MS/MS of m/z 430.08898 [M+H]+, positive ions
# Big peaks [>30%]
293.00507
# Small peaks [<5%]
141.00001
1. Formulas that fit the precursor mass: C20H19N3O4S2 (0.0 ppm), C17H15ClF3N5O3 (+0.4 ppm), C12H20F5N3O4S2 (+0.4 ppm), C13H19ClF6N3O2P (+2.2 ppm), C13H16FN9O3S2 (+3.6 ppm); 131 CHNOPSFCl formulas within 5 ppm
2. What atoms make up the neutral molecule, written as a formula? C20H19N3O4S2
3. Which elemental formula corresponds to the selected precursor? C20H20N3O4S2+
4. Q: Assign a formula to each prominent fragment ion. 293.00507 C12H9N2O3S2+, 141.00001 C6H5O2S+
5. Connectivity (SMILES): CCOc1ccc(NC(=O)CSc2ccc(S(=O)(=O)c3ccccc3)nn2)cc1
6. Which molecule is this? 2-{[6-(BENZENESULFONYL)PYRIDAZIN-3-YL]SULFANYL}-N-(4-ETHOXYPHENYL)ACETAMIDE
7. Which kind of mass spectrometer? Orbitrap ID-X
8. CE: NCE 20
